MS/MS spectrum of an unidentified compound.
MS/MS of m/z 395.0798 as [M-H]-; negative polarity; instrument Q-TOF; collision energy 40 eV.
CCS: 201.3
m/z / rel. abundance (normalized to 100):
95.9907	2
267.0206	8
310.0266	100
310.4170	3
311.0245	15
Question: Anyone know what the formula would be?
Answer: C17H15F3N4O2S
Question: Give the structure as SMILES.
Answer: CC(C)NC(=O)Cc1nc2c(-c3cccc(C(F)(F)F)c3)nsc2c(=O)[nH]1
